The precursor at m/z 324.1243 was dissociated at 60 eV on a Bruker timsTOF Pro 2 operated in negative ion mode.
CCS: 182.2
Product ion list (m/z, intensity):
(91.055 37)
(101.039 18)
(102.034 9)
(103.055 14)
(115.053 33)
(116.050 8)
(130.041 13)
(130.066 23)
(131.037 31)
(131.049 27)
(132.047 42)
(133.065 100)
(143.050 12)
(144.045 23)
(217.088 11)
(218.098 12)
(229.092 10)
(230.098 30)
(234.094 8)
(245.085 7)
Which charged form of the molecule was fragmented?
[M-H]-
Empirical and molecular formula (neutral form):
C19H19NO4
Detected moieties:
carboxylic acid; amide; methoxy; benzene ring
SMILES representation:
COCc1ccccc1C(=O)N1CCc2c(cccc2C(=O)O)C1
